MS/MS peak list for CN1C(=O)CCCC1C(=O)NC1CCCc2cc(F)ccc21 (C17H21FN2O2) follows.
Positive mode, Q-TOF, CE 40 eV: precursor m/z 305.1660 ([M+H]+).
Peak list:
84.0811:2[C5H10N+] 109.0453:19[C7H6F+] 112.0765:18[C6H10NO+] 129.0700:3[C10H9+] 134.0533:3[C9H7F+] 147.0611:3[C10H8F+] 149.0767:100[C10H10F+]
CCS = 176.7
